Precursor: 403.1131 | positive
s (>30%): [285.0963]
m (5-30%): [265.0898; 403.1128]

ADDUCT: [M+H]+
CANDIDATE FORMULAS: C14H23N6O2PS2 (-0.8 ppm), C18H13F3N6O2 (+1.5 ppm), C19H27ClO3S2 (-7.9 ppm); 204 CHNOPSFCl formulas within 10 ppm
FORMULA: C18H13F3N6O2
FRAGMENTS: 285.0963 C12H12F3N4O+, 265.0898 C12H11F2N4O+
SMILES: N#Cc1ccc(C(=O)N2CCC(c3nc(-c4ccccn4)no3)(C(F)(F)F)C2)[nH]1
INSTRUMENT: Bruker timsTOF Pro 2
COLLISION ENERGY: 20 eV
CCS: 182.4
